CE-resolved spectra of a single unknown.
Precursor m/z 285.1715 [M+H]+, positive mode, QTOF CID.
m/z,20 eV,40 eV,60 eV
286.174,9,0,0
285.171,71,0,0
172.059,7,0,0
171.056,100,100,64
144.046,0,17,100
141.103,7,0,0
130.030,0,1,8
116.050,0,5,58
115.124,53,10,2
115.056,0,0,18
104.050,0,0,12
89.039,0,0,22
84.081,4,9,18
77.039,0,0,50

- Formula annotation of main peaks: 171.056 C10H7N2O+, 115.124 C6H15N2+, 84.081 C5H10N+, 77.039 C6H5+
- What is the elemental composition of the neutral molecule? C16H20N4O
- What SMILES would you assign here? CNCC1CCN(C(=O)c2c[nH]nc2-c2ccccc2)C1
- Compound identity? methyl({[1-(3-phenyl-1H-pyrazole-4-carbonyl)pyrrolidin-3-yl]methyl})amine
